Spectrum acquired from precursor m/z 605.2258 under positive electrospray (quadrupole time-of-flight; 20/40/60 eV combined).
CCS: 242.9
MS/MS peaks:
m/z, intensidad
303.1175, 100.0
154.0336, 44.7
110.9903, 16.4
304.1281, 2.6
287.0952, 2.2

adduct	[2M+H]+
formula	C16H18N2O2S
smiles	N1(C(=O)c2cccs2)CCNCC1c1ccc(OC)cc1
